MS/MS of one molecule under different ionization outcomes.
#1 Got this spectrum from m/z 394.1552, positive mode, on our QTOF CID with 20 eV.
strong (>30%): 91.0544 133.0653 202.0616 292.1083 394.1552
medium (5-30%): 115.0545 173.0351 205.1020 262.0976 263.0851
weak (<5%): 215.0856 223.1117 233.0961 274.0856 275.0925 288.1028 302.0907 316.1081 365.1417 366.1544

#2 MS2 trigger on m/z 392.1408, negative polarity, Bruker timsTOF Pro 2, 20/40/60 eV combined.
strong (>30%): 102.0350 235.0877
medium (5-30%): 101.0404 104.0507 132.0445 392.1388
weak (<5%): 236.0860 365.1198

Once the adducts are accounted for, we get 393.1479 from 394.1552 as [M+H]+; 393.1481 from 392.1408 as [M-H]-.
Formula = C25H19N3O2
Fragments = from the [M-H]- precursor, 235.0877 C15H11N2O-, 101.0404 C8H5-
Smiles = O=C(NCC#Cc1ccccc1)c1nn(Cc2ccccc2)c(=O)c2ccccc12
